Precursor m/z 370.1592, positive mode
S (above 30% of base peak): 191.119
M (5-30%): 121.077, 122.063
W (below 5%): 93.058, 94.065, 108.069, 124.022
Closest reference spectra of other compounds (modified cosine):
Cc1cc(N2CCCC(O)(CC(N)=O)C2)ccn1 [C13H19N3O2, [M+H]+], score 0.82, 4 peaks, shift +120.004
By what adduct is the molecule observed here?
[M+H]+
Which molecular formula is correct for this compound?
C20H23N3O2S
Top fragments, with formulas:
191.119 C11H15N2O+, 121.077 C7H9N2+
Please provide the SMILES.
N(C(=O)C(C)C)c1ccc(NCC(=O)N2CCSc3ccccc32)cc1
Which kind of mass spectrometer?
Bruker timsTOF Pro 2
Energy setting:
40 eV
CCS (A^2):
197.9
